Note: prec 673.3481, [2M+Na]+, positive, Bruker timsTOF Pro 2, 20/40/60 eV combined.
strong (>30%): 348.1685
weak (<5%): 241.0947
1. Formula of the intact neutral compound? C19H23N3O2
2. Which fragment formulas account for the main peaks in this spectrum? 348.1685 C19H23N3NaO2+
3. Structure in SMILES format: CCn1ccc(CN(C)C(=O)CC2CC(=O)Nc3ccccc32)c1
